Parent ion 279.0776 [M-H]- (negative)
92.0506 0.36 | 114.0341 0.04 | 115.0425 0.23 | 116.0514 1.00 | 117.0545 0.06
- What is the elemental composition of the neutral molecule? C16H12N2O3
- Fragmentation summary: 116.0514 C8H6N-; 115.0425 C8H5N-; 114.0341 C8H4N-; 92.0506 C6H6N-
- Can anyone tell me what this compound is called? 3-(1H-indole-5-amido)benzoic acid
- Structural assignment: O=C(O)c1cccc(NC(=O)c2ccc3[nH]ccc3c2)c1
- Which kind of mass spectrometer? Bruker timsTOF Pro 2
- Energy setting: 60 eV
- CCS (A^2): 171.7
